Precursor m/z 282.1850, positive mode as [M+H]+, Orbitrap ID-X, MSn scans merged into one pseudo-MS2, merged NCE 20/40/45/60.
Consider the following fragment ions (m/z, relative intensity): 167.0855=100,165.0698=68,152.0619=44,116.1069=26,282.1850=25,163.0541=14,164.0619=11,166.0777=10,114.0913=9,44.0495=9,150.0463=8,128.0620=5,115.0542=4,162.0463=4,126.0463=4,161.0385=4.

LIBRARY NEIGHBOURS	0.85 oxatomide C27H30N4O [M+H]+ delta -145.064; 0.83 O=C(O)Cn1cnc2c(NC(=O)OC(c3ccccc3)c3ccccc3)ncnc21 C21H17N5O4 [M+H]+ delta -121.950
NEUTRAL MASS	281.1780
FORMULA	C19H23NO
PRECURSOR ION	C19H24NO+
NAME	diphenylpyraline
SMILES	CN1CCC(OC(c2ccccc2)c2ccccc2)CC1
